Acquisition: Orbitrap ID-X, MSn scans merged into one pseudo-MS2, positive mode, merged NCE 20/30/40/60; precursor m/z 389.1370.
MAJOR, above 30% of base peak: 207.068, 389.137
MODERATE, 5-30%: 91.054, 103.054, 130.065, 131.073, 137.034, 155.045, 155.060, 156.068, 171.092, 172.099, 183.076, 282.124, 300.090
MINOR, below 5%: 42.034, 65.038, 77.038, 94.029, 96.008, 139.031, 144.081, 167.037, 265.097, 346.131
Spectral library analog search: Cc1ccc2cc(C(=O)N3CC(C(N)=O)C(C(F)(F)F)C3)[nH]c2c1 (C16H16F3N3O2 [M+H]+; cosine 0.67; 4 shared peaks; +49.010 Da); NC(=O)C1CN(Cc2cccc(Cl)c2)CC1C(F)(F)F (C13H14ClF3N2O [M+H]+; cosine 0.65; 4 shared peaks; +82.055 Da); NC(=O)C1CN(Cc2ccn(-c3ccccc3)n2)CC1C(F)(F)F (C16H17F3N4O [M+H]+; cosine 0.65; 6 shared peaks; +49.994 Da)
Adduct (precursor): [M+H]+
Formula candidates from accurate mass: C19H29ClO2S2 (-0.1 ppm), C19H21ClN4O3 (-1.3 ppm), C22H22F2O2S (-2.9 ppm), C13H24F3N4O2PS (-3.2 ppm); 71 CHNOPSFCl formulas within 5 ppm
Molecular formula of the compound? C19H21ClN4O3
MS2 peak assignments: 207.068 C11H12ClN2+, 155.045 C6H7N2O3+, 137.034 C6H5N2O2+
DBE: 11
Structure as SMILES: CCOC(=O)C1=C(C)NC(=O)NC1c1c(C)nn(-c2ccc(C)cc2)c1Cl
